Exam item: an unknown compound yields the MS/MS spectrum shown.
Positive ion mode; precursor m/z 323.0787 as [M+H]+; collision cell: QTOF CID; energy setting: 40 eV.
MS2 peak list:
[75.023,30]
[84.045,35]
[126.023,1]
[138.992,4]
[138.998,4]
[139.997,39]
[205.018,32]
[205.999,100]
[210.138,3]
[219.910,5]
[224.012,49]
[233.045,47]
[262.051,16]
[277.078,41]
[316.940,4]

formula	C15H15ClN2O4
rdbe	9
groups	carboxylic acid, amide, benzene ring, aryl chloride
smiles	CC(C)C(NC(=O)c1cc(-c2cccc(Cl)c2)on1)C(=O)O
name	(2S)-2-{[5-(3-chlorophenyl)-1,2-oxazol-3-yl]formamido}-3-methylbutanoic acid
